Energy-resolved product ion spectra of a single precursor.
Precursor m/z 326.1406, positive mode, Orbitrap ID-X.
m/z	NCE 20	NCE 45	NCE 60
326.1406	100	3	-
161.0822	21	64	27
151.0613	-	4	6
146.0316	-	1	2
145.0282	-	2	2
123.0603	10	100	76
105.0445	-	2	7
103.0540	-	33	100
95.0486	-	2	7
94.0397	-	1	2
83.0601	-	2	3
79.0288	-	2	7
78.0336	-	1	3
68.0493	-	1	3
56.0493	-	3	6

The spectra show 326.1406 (C17H17FN5O+) as the strongest signal at low energy, with 103.0540 (C8H7+) taking its place at high energy.
1. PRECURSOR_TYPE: [M+H]+
2. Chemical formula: C17H16FN5O
3. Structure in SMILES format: O=C(NCCc1ccc(F)cc1)c1ccc2nnc(C3CC3)n2n1
4. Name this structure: 3-cyclopropyl-N-[2-(4-fluorophenyl)ethyl]-[1,2,4]triazolo[4,3-b]pyridazine-6-carboxamide
